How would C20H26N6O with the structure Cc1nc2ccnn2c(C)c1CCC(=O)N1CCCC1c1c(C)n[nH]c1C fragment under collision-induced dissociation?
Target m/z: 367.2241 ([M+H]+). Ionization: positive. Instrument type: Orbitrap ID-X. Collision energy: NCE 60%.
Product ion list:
m/z (Th):
160.087,202.098,70.065,149.107,108.081,174.103,109.076,134.084
Rel. Int.:
100,36,33,23,5,4,4,3
